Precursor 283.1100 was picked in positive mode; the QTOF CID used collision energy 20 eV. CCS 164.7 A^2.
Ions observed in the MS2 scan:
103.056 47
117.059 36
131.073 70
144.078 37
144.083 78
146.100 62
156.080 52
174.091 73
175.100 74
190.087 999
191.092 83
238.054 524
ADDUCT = [M+H]+
PRECURSOR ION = C13H19N2O3S+
FORMULA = C13H18N2O3S
GROUPS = methoxy; aniline nitrogen; sulfonamide; benzene ring; alkyne
SMILES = CC#CCNc1ccc(S(=O)(=O)N(C)C)c(OC)c1
